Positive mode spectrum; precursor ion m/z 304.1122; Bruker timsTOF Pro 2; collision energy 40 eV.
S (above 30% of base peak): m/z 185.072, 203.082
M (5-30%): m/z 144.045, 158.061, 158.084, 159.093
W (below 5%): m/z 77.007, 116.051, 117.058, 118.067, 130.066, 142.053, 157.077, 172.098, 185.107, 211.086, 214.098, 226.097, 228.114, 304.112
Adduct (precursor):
[M+H]+
Best-fit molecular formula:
C15H17N3O2S
Present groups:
amide; benzene ring; pyrazole
In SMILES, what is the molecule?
Cc1nn(-c2ccccc2)cc1C(=O)N1CCS(=O)CC1
